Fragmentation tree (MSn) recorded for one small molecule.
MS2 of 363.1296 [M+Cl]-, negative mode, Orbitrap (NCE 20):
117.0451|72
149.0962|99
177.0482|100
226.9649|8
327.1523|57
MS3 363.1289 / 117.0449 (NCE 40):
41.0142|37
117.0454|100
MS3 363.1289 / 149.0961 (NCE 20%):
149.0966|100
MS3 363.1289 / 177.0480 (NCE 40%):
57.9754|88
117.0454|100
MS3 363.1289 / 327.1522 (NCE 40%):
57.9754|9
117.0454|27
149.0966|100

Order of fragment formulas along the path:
C19H24ClN2OS-, minus C9H11ClN2S gives C10H13O-
C19H24ClN2OS-, minus ClH gives C19H23N2OS-
formula	C19H24N2OS
smiles	CC(C)(C)c1ccc(OCCNC(=S)Nc2ccccc2)cc1
